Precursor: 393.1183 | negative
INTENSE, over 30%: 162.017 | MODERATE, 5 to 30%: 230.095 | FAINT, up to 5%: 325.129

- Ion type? [M-H]-
- Exact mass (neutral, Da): 394.1253
- Assigned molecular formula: C18H17F3N4O3
- Which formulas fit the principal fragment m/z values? 162.017 C6H3F3NO-
- How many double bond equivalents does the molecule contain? 11
- 2D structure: FC(F)(F)c1cccnc1OCCNC(=O)c1ccnc(NC(=O)C2CC2)c1
- Common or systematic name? 2-cyclopropaneamido-N-(2-{[3-(trifluoromethyl)pyridin-2-yl]oxy}ethyl)pyridine-4-carboxamide
- Instrument: Bruker timsTOF Pro 2
- Energy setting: 20 eV
- CCS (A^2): 200.1
